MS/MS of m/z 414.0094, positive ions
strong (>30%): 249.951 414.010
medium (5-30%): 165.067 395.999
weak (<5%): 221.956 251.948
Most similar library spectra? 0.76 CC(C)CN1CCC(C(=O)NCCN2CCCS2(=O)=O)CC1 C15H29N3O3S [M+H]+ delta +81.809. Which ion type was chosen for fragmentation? [M+H]+. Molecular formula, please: C18H12BrN3O4. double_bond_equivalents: 14. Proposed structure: Cn1c(=O)oc2cc(NC(=O)c3c(O)cnc4c(Br)cccc34)ccc21. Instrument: Bruker timsTOF Pro 2. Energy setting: 20 eV. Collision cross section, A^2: 190.6.
